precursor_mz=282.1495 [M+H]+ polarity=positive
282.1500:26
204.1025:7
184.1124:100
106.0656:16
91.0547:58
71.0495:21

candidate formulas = C11H19N7S (-0.1 ppm), C10H21ClFN5O (+1.3 ppm), C18H19NO2 (+2.3 ppm), C8H20FN7OS (-4.2 ppm), C11H24FN3S2 (+9.4 ppm); 17 CHNOPSFCl formulas within 10 ppm
formula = C18H19NO2
fragments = 204.1025 C12H14NO2+, 184.1124 C13H14N+, 106.0656 C7H8N+, 91.0547 C7H7+, 71.0495 C4H7O+
diagnostic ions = 91.0547 = benzyl/tropylium
smiles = O=C(Nc1ccccc1Cc1ccccc1)C1CCCO1
instrument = Bruker timsTOF Pro 2
collision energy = 20 eV
ccs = 161.2
